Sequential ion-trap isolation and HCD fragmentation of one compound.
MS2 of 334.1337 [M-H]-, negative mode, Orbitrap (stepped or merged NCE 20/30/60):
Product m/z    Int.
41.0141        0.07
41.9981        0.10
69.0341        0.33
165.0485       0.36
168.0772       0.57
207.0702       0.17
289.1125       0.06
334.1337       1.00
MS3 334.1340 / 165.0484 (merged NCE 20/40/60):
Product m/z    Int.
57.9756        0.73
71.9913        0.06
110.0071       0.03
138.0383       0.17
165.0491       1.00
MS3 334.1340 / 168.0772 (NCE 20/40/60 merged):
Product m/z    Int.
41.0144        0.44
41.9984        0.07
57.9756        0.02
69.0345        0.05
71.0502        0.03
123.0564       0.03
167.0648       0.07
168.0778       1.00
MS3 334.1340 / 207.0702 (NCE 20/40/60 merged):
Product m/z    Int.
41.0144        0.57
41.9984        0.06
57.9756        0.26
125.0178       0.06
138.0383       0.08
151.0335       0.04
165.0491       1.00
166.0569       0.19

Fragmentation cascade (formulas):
C15H20N5O2S-, minus C6H9NO2 gives C9H11N4S-
Formula: C15H21N5O2S
Smiles: NC(=O)C1(O)CCN(c2nn3cc(C4CCCC4)nc3s2)CC1
